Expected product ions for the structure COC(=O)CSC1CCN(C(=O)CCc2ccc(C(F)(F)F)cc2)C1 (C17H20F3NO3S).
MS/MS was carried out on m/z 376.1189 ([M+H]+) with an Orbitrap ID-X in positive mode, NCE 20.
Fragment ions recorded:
- abundant: 176.0740 [C7H14NO2S+] / 376.1186 [C17H21F3NO3S+]
- less abundant: 70.0649 [C4H8N+] / 144.0476 [C6H10NOS+] / 159.0473 [C7H11O2S+] / 270.1101 [C14H15F3NO+]
- low abundance: 173.0573 [C9H8F3+] / 344.0922 [C16H17F3NO2S+]
